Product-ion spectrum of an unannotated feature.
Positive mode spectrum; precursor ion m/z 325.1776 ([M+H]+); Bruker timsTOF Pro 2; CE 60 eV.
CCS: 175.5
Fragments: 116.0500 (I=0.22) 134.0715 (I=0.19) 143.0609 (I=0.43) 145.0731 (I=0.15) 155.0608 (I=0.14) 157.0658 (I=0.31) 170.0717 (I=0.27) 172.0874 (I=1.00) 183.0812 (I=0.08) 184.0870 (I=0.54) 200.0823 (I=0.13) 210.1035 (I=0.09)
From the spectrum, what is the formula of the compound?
C17H20N6O
Hydrogen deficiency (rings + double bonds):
11
Name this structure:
4-[(2S,4R)-4-methoxy-2-(4-methyl-4H-1,2,4-triazol-3-yl)pyrrolidin-1-yl]-5-methylquinazoline
What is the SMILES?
COC1CC(c2nncn2C)N(c2ncnc3cccc(C)c23)C1
